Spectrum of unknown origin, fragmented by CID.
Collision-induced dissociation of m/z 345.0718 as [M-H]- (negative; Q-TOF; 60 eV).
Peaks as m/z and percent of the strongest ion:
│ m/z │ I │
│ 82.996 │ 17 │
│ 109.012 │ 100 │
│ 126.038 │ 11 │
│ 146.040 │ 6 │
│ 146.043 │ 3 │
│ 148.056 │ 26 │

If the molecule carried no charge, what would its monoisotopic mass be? 346.0787
Give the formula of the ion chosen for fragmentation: C17H14FN2O3S-
Which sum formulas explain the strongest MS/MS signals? 148.056 C9H7FN-; 109.012 C6H5S-; 82.996 C4H3S-
What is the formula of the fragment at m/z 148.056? C9H7FN-
The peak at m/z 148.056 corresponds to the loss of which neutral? C8H7NO3S
Predicted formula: C17H15FN2O3S
How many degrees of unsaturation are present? 11
Functional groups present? carboxylic acid, amide, benzene ring, indole, thiophene, aryl fluoride
Proposed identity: 3-[2-(6-fluoro-1H-indol-3-yl)acetamido]-3-(thiophen-2-yl)propanoic acid
Which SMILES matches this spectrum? C(=O)(O)CC(NC(=O)Cc1c[nH]c2cc(F)ccc12)c1cccs1
